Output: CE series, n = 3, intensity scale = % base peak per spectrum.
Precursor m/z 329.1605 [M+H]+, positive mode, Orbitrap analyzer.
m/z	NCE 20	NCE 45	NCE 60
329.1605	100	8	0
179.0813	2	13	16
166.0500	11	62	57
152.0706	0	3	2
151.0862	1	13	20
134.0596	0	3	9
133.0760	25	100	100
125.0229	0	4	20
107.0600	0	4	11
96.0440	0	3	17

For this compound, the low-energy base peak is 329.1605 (C17H21N4O3+) and the high-energy base peak is 133.0760 (C8H9N2+).
Annotate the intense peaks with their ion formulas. 179.0813 C9H11N2O2+; 166.0500 C8H8NO3+; 151.0862 C8H11N2O+; 133.0760 C8H9N2+; 107.0600 C6H7N2+; 96.0440 C5H6NO+
Molecular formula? C17H20N4O3
Please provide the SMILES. COc1cc(=O)n(C)cc1C(=O)N(C)C1CN(c2ccccn2)C1
